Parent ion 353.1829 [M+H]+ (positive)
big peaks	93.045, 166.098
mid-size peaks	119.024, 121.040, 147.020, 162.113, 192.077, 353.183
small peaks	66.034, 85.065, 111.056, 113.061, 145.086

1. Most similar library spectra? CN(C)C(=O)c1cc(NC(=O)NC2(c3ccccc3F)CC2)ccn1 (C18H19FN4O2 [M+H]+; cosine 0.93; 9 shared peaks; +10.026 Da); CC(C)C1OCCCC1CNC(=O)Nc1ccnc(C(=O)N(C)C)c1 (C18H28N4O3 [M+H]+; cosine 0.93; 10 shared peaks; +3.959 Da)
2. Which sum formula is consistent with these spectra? C16H24N4O5
3. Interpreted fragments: 192.077 C9H10N3O2+; 166.098 C8H12N3O+; 162.113 C7H16NO3+; 147.020 C7H3N2O2+; 121.040 C6H5N2O+; 119.024 C6H3N2O+; 93.045 C5H5N2+; 85.065 C5H9O+
4. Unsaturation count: 7
5. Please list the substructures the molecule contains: ester, amide, methoxy, urea, pyridine
6. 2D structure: COCC(C)(CC(=O)OC)NC(=O)Nc1ccnc(C(=O)N(C)C)c1
7. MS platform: Bruker timsTOF Pro 2
8. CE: stepped 20/40/60 eV
9. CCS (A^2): 186.4
